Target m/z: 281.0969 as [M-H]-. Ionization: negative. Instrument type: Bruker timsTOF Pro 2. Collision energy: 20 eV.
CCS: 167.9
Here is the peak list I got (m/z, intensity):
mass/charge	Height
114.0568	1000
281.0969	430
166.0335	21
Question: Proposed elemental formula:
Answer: C13H18N2O3S
Question: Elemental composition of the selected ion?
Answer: C13H17N2O3S-
Question: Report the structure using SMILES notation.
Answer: Cc1nc(CCCC(=O)N2CCCC2C(=O)O)cs1
